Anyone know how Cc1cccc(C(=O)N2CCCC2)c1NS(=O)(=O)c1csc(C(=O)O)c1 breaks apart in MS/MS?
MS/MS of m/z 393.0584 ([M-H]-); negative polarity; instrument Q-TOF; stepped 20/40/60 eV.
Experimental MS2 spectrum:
strong [above 30% of base peak]	146.958 [C4H3O2S2-], 349.069 [C16H17N2O3S2-]
medium [5-30%]	82.997 [C4H3S-]
weak [below 5%]	83.001, 131.061 [C8H7N2-], 214.031, 393.062 [C17H17N2O5S2-]
Collision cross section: 180.9
